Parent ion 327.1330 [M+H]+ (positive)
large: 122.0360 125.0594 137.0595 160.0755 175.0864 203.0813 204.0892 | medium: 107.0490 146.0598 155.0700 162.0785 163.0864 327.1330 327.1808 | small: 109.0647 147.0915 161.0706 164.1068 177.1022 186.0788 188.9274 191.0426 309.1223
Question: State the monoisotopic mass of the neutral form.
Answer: 326.1267
Question: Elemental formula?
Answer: C18H18N2O4
Question: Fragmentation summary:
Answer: 204.0892 C11H12N2O2+; 203.0813 C11H11N2O2+; 175.0864 C10H11N2O+; 137.0595 C8H9O2+; 125.0594 C7H9O2+
Question: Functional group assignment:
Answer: amide, lactam, methoxy, benzene ring
Question: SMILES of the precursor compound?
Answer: COc1ccccc1OCC(=O)Nc1ccc2c(c1)CC(=O)N2C
Question: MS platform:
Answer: Orbitrap ID-X
Question: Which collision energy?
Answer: NCE 30%
